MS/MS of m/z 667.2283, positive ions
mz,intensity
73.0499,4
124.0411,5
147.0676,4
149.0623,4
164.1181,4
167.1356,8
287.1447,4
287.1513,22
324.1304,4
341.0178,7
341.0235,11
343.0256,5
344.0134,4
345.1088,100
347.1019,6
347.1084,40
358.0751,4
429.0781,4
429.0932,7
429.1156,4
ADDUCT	[2M+Na]+
FORMULA	C15H19ClN4O2
PRECURSOR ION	C30H38Cl2N8NaO4+
FRAGMENTS	345.1088 C15H19ClN4NaO2+, 164.1181 C9H14N3+, 124.0411 C6H6NO2+
RDBE	8
SMILES	C(C(=O)N1CCCC(c2ccn(C)n2)C1)c1c(C)noc1Cl
INSTRUMENT	Bruker timsTOF Pro 2
COLLISION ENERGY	20/40/60 eV combined
